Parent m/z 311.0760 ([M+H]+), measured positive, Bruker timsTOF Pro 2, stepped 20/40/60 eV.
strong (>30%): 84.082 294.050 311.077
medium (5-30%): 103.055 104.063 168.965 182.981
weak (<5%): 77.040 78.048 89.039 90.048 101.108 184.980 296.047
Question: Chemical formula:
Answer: C14H19BrN2O
Question: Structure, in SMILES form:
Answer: NC1CCCN(C(=O)CCc2ccccc2Br)C1
